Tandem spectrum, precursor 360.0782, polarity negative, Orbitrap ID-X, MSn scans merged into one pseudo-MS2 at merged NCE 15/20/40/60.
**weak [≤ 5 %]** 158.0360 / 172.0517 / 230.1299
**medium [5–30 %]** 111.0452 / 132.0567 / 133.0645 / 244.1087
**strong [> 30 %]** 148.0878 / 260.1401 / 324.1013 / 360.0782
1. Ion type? [M+Cl]-
2. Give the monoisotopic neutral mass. 325.1096
3. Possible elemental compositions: C15H20FN3S2 (+1.6 ppm), C14H19N3O4S (-2.5 ppm), C8H18F3N3O7 (-2.7 ppm), C22H15NO2 (-4.6 ppm), C11H21Cl2N5O2 (+4.8 ppm); 28 CHNOPSFCl formulas within 5 ppm
4. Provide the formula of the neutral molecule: C14H19N3O4S
5. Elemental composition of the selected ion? C14H19ClN3O4S-
6. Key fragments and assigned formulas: 324.1013 C14H18N3O4S-; 260.1401 C14H18N3O2-; 244.1087 C13H14N3O2-; 148.0878 C8H10N3-; 111.0452 C6H7O2-
7. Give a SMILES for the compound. CN1c2ccc(NC(=O)C3CCOCC3)cc2N(C)S1(=O)=O
